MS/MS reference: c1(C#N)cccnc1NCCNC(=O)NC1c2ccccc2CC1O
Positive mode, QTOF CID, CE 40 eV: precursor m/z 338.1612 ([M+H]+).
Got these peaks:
peak	mass/charge	RA (%)	annotation
1	91.055	2	C7H7+
2	105.045	5	C6H5N2+
3	105.071	10	C8H9+
4	115.055	4	C9H7+
5	119.061	2	C7H7N2+
6	133.065	48	C9H9O+
7	146.072	100	C8H8N3+
8	189.078	23	C9H9N4O+
